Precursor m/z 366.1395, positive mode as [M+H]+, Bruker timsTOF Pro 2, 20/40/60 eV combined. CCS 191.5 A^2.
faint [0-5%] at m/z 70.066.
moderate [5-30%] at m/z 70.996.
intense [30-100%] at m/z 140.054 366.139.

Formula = C19H19N5OS
Fragments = 140.054 C7H10NS+
Groups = benzene ring, pyrazole, thiazole, pyrimidine
Smiles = Cc1ccccc1-n1ncc2c(=O)n(Cc3csc(C(C)C)n3)cnc21
